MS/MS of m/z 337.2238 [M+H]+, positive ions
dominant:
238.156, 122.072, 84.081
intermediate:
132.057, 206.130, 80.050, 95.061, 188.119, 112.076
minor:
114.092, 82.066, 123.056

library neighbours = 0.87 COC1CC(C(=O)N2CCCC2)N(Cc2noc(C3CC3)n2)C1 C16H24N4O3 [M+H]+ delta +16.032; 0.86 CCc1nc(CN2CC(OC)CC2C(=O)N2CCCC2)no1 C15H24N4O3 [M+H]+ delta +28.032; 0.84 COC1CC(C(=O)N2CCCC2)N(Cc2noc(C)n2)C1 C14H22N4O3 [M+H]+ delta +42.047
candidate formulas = C17H28N4O3 (+1.1 ppm), C15H33N2O4P (-3.8 ppm), C13H24N10O (+9.1 ppm); 19 CHNOPSFCl formulas within 10 ppm
formula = C17H28N4O3
groups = amide; methoxy; tertiary amine; pyrrolidine
smiles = COC1CC(C(=O)N2CCCC2)N(Cc2noc(C(C)(C)C)n2)C1
name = 5-tert-butyl-3-{[(2S,4S)-4-methoxy-2-(pyrrolidine-1-carbonyl)pyrrolidin-1-yl]methyl}-1,2,4-oxadiazole
instrument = Bruker timsTOF Pro 2
collision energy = 40 eV
ccs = 183.4
